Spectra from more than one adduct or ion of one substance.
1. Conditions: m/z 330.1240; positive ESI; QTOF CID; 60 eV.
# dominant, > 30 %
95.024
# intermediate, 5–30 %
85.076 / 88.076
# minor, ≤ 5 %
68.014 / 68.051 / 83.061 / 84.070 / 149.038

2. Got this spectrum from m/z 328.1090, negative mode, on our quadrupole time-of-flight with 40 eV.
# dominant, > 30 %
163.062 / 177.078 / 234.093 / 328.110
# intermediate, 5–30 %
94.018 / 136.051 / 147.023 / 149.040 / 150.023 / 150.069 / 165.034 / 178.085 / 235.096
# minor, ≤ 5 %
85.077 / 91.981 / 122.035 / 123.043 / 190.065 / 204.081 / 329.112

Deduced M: 329.1167 from 330.1240 as [M+H]+; 329.1163 from 328.1090 as [M-H]-.
Which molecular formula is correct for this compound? C12H19N5O4S
Write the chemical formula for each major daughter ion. from the [M-H]- precursor, 234.093 C8H16N3O3S-, 177.078 C8H9N4O-, 165.034 C4H9N2O3S-, 163.062 C7H7N4O-, 147.023 C4H7N2O2S-
Inferred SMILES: O=C(c1cn[nH]c1)N1CCN(S(=O)(=O)N2CCOCC2)CC1
Which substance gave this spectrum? 4-{[4-(1H-pyrazole-4-carbonyl)piperazin-1-yl]sulfonyl}morpholine
